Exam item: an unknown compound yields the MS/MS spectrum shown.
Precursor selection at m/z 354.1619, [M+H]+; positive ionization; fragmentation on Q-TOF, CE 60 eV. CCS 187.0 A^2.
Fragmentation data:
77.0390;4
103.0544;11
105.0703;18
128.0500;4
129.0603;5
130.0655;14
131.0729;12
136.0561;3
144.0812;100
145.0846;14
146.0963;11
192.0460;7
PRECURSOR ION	C20H21FN3O2+
FRAGMENTS	192.0460 C10H7FNO2+, 146.0963 C10H12N+, 144.0812 C10H10N+, 131.0729 C9H9N+, 130.0655 C9H8N+, 105.0703 C8H9+, 103.0544 C8H7+, 77.0390 C6H5+
FORMULA	C20H20FN3O2
RDBE	12
SMILES	CN1Cc2ccccc2C(NC(=O)c2cc3c(cc2F)NC(=O)CC3)C1
